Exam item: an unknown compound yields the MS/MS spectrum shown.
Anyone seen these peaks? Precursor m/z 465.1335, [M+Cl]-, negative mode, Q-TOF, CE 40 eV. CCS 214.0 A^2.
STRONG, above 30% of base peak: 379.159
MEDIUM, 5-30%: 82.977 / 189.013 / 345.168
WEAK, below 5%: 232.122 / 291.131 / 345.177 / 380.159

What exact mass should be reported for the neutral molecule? 430.1639. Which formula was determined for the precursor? C22H24ClF2N4OS-. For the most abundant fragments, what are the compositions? 379.159 C21H23N4OS-, 189.013 C9H5N2OS-, 82.977 CHF2S-. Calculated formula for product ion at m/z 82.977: CHF2S-. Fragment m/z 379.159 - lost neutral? CHClF2. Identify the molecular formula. C22H24F2N4OS. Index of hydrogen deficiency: 12. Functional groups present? amide; tertiary amine; thioether; benzene ring; piperidine; imidazole. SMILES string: O=C(Cn1c(SC(F)F)nc2ccccc21)NC1CCN(Cc2ccccc2)CC1.
